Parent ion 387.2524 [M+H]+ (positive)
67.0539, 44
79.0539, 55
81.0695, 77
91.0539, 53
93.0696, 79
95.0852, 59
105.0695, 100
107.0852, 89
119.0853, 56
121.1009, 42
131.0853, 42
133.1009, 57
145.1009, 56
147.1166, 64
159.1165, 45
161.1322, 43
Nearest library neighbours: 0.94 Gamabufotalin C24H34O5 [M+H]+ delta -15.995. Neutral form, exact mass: 386.2457. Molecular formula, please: C24H34O4. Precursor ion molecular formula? C24H35O4+. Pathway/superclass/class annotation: Terpenoids > Steroids > Bufadienolides. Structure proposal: c1oc(=O)ccc1C1CCC2(O)C3CCC4CC(O)CCC4(C)C3CCC12C. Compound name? bufalin. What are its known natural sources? Bufo bufo, Bufo gargarizans, Bufo bankorensis. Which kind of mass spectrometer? Orbitrap ID-X. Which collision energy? NCE 60%.
